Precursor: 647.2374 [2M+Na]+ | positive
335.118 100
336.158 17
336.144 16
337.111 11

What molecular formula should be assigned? C13H20N4O3S. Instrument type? Bruker timsTOF Pro 2. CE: stepped 20/40 eV. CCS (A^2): 239.4.
